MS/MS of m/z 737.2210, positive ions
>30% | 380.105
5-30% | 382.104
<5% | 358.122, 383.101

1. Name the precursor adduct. [2M+Na]+
2. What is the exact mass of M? 357.1147
3. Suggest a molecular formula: C18H19N3O3S
4. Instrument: Bruker timsTOF Pro 2
5. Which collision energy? 20 eV
6. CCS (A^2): 255.7
